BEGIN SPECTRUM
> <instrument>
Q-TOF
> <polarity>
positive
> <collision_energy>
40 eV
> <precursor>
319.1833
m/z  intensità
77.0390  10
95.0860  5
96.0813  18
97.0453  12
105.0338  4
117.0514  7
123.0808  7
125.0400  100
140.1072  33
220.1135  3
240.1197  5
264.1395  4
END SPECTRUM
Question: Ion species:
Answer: [M+H]+
Question: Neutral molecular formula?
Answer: C15H24F2N2O3
Question: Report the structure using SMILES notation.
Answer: NC(=O)CC1CCCN(C(=O)C(F)(F)C2(O)CCCC2)CC1
